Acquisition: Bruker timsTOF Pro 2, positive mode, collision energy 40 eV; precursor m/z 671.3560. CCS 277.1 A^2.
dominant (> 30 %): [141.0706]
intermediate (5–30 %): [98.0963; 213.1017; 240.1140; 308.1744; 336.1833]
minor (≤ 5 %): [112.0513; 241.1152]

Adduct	[2M+H]+
Formula	C19H21N5O
Name	N-cyclopentyl-N-[(naphthalen-1-yl)methyl]-2-(1H-1,2,3,4-tetrazol-1-yl)acetamide
Smiles	O=C(Cn1cnnn1)N(Cc1cccc2ccccc12)C1CCCC1
